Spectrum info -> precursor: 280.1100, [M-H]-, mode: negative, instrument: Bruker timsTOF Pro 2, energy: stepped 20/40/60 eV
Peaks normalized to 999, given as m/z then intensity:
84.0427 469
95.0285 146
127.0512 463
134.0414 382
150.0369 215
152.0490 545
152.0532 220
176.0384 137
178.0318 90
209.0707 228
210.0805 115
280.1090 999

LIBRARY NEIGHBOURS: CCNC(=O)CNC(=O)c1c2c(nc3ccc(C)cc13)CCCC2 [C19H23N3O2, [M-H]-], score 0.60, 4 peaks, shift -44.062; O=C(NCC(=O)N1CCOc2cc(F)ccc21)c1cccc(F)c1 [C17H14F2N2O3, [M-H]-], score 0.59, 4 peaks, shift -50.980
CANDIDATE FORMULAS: C13H16FN3O3 (-1.0 ppm), C7H17FN7O2P (+2.6 ppm), C8H20ClN7S (-5.9 ppm); 21 CHNOPSFCl formulas within 10 ppm
FORMULA: C13H16FN3O3
SMILES: CNC(=O)C(C)NC(=O)CNC(=O)c1ccc(F)cc1
NAME: 2-{2-[(4-fluorophenyl)formamido]acetamido}-N-methylpropanamide
